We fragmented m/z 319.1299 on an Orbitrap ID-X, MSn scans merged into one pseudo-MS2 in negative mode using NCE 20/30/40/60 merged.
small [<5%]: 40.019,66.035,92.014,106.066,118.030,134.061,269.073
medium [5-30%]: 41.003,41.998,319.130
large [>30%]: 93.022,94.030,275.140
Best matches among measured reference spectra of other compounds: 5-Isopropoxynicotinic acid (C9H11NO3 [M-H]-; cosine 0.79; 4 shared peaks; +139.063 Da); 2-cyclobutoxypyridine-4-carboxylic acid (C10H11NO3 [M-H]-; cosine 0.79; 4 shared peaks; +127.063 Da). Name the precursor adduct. [M-H]-. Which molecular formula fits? C16H20N2O5. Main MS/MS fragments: 275.140 C15H19N2O3-, 94.030 C5H4NO-, 93.022 C5H3NO-. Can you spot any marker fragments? 41.998 = cyanate. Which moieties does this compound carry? carboxylic acid, amide, pyridine, piperidine. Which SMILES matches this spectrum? O=C(O)C1CCCN(C(=O)c2ccnc(OC3CCOC3)c2)C1.
